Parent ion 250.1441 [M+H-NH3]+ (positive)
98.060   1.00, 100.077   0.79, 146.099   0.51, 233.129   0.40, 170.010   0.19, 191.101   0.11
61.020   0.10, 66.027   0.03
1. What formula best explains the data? C14H22N2O3
2. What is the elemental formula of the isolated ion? C14H20NO3+
3. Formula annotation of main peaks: 100.077 C5H10NO+, 98.060 C5H8NO+
4. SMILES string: COC1CC(C(N)=O)N(C(=O)CC2=CCCCC2)C1
5. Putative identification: (2S,4S)-1-[2-(cyclohex-1-en-1-yl)acetyl]-4-methoxypyrrolidine-2-carboxamide
6. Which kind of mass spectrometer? Bruker timsTOF Pro 2
7. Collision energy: 20/40/60 eV combined
8. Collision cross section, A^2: 161.5
